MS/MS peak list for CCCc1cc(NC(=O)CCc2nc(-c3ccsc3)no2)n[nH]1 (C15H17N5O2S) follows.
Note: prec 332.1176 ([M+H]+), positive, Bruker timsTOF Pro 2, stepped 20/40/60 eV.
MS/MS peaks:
332.119/0.244 C15H18N5O2S+
314.108/0.055 C15H16N5OS+
208.108/0.503
207.023/0.578 C9H7N2O2S+
180.114/0.363 C9H14N3O+
179.028/1.000 C8H7N2OS+
162.103/0.838 C9H12N3+
151.033/0.044 C7H7N2S+
138.103/0.044 C7H12N3+
136.087/0.037 C7H10N3+
136.022/0.324
134.006/0.038
133.063/0.075
131.050/0.041
126.103/0.926 C6H12N3+
125.017/0.145 C5H5N2S+
110.006/0.043
100.022/0.121
97.064/0.052
84.056/0.176 C3H6N3+
